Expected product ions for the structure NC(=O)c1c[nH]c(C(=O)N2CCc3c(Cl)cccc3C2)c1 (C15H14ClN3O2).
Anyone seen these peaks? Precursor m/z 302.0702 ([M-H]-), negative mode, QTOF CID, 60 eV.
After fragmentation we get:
#1 66.0352 (35) C4H4N-
#2 89.0140 (4) C5HN2-
#3 91.0296 (58) C5H3N2-
#4 94.0284 (3) C5H4NO-
#5 108.0332 (100)
#6 109.0417 (8)
#7 119.0246 (12) C6H3N2O-
#8 121.0409 (3) C6H5N2O-
#9 130.0637 (3)
#10 130.0672 (9) C9H8N-
#11 134.0349 (7) C6H4N3O-
#12 235.0494 (3) C14H7N2O2-
